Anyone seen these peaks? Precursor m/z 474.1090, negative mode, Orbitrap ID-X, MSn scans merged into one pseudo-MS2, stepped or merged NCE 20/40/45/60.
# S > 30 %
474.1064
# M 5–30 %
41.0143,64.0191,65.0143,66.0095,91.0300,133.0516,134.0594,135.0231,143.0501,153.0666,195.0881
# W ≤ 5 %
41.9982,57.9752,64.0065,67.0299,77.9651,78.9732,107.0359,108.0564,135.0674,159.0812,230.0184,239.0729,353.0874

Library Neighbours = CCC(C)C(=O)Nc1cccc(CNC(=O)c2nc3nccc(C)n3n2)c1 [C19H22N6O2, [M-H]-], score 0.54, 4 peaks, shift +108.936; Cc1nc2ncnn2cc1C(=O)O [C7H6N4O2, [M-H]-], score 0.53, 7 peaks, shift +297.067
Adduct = [M-H]-
Neutral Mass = 475.1160
Candidate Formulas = C16H17F4N9O2S (+0.2 ppm), C18H23F2N5O4S2 (+0.7 ppm), C20H27ClFN3O3S2 (-0.8 ppm), C20H19ClFN7O4 (-1.8 ppm), C27H23FNO2PS (-1.8 ppm); 183 CHNOPSFCl formulas within 5 ppm
Formula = C18H23F2N5O4S2
Fragments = 135.0231 C3H7N2O2S-, 78.9732 HNO2S-, 77.9651 NO2S-, 57.9752 CNS-
Class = Organosulfur compounds > Thioethers > Aryl thioethers
Groups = alcohol; sulfonamide; thioether; benzene ring; pyrimidine; aryl fluoride
Smiles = CC(Nc1cc(NS(=O)(=O)N2CCC2)nc(SCc2cccc(F)c2F)n1)C(O)CO
